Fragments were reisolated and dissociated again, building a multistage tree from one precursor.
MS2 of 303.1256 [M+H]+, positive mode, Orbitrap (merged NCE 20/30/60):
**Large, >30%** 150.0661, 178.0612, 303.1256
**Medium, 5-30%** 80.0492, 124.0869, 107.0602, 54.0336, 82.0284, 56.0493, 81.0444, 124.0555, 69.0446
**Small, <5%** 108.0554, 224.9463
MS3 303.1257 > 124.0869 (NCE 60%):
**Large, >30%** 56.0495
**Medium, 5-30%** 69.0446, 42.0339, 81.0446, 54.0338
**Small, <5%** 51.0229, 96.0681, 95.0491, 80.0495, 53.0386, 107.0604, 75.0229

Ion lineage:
C15H16FN4O2+ -(C9H6FNO2)-> C6H10N3+
{"formula": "C15H15FN4O2", "smiles": "Cc1ccc(F)c(N2C(=O)NC(C)(Cn3cccn3)C2=O)c1"}
